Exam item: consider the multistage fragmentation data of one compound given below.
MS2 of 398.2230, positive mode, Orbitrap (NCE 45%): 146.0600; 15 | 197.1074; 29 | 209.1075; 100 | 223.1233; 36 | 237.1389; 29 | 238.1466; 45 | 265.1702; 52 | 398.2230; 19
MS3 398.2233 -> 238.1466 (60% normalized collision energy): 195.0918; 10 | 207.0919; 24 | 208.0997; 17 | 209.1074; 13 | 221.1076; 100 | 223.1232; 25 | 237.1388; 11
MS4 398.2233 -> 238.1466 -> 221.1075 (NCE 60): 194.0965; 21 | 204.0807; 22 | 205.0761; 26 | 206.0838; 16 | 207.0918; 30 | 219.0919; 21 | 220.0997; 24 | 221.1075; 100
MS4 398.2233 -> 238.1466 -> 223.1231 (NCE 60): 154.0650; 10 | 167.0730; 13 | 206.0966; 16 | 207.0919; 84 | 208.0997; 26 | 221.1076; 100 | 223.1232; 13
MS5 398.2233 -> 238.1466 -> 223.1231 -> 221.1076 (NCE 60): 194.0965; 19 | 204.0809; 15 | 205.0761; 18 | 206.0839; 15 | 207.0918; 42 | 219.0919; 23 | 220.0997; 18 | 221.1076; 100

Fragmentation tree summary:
C26H28N3O+ -(C10H10NO)-> C16H18N2+ -(CH5)-> C15H13N2+
C26H28N3O+ -(C10H10NO)-> C16H18N2+ -(CH3)-> C15H15N2+ -(H2)-> C15H13N2+
Which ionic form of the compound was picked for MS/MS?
[M+H]+
Candidate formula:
C26H27N3O
Predicted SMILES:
C(CN1CCC(C)(C)c2cc(-c3cccnc3)ccc21)Oc1ccc2[nH]ccc2c1
Which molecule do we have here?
STAT5-IN-2
